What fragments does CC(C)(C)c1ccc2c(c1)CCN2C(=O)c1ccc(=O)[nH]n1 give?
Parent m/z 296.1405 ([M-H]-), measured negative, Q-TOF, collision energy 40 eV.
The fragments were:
dominant, > 30 % at m/z 92.9983 172.1137 174.1290 198.1288 226.1239 296.1418.
intermediate, 5–30 % at m/z 196.1126 208.1124 224.1445 268.1344 280.1096 281.1172.
Collision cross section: 183.3
